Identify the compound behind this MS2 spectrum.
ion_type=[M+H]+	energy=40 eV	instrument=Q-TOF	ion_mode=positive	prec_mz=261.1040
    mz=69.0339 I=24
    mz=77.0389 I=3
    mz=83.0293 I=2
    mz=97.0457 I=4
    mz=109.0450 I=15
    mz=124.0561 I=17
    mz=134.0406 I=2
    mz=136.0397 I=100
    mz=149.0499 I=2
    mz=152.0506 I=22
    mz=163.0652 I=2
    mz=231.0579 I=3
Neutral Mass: 260.0961
Precursor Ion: C14H14FN2O2+
Fragments: 152.0506 C8H7FNO+; 136.0397 C7H6NO2+; 124.0561 C7H7FN+; 109.0450 C7H6F+; 97.0457 C6H6F+
Diagnostic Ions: 109.0450 = fluorobenzyl; 77.0389 = phenyl
Formula: C14H13FN2O2
Rdbe: 9
Groups: amide; benzene ring; aryl fluoride
Smiles: Cc1ccc(F)cc1NC(=O)c1cc(C2CC2)on1
